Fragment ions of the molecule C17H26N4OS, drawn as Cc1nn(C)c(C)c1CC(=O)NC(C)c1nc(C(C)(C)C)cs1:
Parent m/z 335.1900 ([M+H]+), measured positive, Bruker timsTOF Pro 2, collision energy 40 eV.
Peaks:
123.092 <54> (C7H11N2+)
151.087 <3> (C8H11N2O+)
152.053 <6> (C8H10NS+)
153.061 <20> (C8H11NS+)
168.085 <100> (C9H14NS+)
